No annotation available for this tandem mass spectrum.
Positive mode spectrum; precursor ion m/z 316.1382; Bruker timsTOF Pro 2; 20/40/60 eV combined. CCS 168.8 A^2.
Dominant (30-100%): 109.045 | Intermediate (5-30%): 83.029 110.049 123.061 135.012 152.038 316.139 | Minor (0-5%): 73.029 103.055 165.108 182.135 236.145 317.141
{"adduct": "[M+H]+", "precursor_ion": "C15H23FNO3S+", "diagnostic_ions": "109.045 = fluorobenzyl", "formula": "C15H22FNO3S", "smiles": "CC(C)C(Cc1ccc(F)cc1)NC(=O)CCS(C)(=O)=O"}
